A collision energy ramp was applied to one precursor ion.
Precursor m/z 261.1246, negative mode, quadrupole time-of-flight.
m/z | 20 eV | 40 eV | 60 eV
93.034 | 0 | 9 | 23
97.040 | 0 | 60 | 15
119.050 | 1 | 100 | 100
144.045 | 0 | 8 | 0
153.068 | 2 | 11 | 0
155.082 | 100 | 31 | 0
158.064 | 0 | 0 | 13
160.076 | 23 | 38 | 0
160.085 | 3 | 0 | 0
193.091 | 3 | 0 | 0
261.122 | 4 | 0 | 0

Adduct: [M-H]-
Formula: C14H18N2O3
Smiles: CC(CO)NC(=O)NC(C)c1cc2ccccc2o1
